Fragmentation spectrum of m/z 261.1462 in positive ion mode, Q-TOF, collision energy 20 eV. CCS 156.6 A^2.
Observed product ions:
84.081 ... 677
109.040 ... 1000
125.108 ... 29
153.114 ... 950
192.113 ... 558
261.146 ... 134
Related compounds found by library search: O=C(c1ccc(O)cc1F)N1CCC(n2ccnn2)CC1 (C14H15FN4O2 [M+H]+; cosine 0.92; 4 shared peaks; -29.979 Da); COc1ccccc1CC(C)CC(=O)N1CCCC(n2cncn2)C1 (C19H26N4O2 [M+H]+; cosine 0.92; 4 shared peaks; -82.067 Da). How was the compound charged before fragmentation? [M+H]+. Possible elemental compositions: C14H19F3O (+0.5 ppm), C12H16N6O (+1.4 ppm), C6H18F2N6O3 (-7.4 ppm), C14H22F2S (-8.1 ppm); 14 CHNOPSFCl formulas within 10 ppm. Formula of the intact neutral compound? C12H16N6O. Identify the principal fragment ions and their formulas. 192.113 C10H14N3O+, 153.114 C7H13N4+, 109.040 C5H5N2O+, 84.081 C5H10N+. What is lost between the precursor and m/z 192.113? C2H3N3. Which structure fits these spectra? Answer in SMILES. Cc1[nH]ncc1C(=O)N1CCCC(n2ccnn2)C1. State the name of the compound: 1-(5-methyl-1H-pyrazole-4-carbonyl)-3-(1H-1,2,3-triazol-1-yl)piperidine.
